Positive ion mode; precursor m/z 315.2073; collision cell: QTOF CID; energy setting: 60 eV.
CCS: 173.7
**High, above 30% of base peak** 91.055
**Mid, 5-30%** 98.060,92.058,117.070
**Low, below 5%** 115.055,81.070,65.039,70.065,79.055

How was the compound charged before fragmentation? [M+H]+. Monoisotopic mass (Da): 314.1994. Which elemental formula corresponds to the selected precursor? C19H27N2O2+. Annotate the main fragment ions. 117.070 C9H9+; 115.055 C9H7+; 98.060 C5H8NO+; 91.055 C7H7+; 81.070 C6H9+; 70.065 C4H8N+; 65.039 C5H5+. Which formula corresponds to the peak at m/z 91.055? C7H7+. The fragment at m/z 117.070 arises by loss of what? C10H18N2O2. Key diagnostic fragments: 91.055 = benzyl/tropylium. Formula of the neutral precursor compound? C19H26N2O2. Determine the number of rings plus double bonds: 8. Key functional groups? amide, lactam, benzene ring. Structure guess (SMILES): CN(C(=O)C1CCCC(=O)N1)C1CCCCC1c1ccccc1.
